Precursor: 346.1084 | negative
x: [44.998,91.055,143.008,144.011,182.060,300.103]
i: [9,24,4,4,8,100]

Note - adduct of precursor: [M+HCOO]-. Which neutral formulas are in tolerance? C20H15NO2 (-0.3 ppm), C11H17FN5O2P (-0.6 ppm), C9H20FN3O5S (-1.9 ppm); 23 CHNOPSFCl formulas within 5 ppm. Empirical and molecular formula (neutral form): C20H15NO2. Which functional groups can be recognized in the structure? amide; benzene ring; furan. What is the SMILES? O=C(Cc1ccccc1)Nc1ccc2c(c1)oc1ccccc12. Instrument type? Orbitrap ID-X. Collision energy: NCE 20/30/60 merged.
